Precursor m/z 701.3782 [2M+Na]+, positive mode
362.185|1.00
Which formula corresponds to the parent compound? C20H25N3O2
Anyone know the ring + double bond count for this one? 10
MS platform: Bruker timsTOF Pro 2
Energy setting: 60 eV
CCS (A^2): 267.2
